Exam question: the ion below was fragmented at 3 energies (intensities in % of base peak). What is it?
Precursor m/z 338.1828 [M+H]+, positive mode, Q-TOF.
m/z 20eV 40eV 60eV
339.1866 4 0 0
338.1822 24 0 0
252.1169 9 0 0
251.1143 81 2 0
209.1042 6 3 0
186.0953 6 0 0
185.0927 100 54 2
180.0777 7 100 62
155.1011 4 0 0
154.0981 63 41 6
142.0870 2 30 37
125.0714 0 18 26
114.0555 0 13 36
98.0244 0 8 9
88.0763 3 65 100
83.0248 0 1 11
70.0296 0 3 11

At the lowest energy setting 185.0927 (C8H13N2O3+) is the base peak; at the highest, 88.0763 (C4H10NO+) is.
Key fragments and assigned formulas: 251.1143 C11H15N4O3+; 185.0927 C8H13N2O3+; 180.0777 C8H10N3O2+; 154.0981 C7H12N3O+; 142.0870 C7H12NO2+; 125.0714 C6H9N2O+; 114.0555 C5H8NO2+; 88.0763 C4H10NO+. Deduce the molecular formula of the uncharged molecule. C15H23N5O4. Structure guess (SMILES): Cc1noc(C2CCN(C(=O)NCCC(=O)N3CCOCC3)C2)n1.
